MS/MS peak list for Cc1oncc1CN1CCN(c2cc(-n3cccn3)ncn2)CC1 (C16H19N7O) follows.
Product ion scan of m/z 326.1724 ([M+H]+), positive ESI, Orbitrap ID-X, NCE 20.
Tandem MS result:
strong (>30%): 326.1722 231.1353
medium (5-30%): 96.0442 188.0930
weak (<5%): 54.0337 229.1197
